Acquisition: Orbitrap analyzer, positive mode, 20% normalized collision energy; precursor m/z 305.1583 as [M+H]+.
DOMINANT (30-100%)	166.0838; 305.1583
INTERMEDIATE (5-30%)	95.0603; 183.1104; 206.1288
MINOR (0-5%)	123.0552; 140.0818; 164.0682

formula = C13H19F3N4O
smiles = Cn1cc(CC(=O)NC2CCN(CC(F)(F)F)CC2)cn1
